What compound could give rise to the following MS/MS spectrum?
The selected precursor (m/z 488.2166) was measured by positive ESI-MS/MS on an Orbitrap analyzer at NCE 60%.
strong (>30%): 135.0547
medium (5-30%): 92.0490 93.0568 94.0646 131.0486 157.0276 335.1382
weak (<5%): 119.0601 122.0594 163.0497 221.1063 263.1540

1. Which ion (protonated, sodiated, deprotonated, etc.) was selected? [M+H]+
2. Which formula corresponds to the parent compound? C28H29N3O5
3. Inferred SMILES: COC(=O)c1[nH]c(C)c(C(O)=C2C(=O)C(=O)N(Cc3cccnc3)C2c2ccc(C(C)C)cc2)c1C
